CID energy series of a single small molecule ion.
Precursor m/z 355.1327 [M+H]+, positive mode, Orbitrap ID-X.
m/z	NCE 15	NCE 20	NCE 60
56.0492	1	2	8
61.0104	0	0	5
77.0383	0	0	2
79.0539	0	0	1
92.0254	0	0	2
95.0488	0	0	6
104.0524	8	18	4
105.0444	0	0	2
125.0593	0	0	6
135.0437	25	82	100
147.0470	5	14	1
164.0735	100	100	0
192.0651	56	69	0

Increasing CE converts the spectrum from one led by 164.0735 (C6H14NO2S+) to one led by 135.0437 (C8H7O2+).
What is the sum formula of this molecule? C16H22N2O5S
Can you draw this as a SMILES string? COC(=O)C(CCSC)NC(=O)CNC(=O)c1ccc(OC)cc1
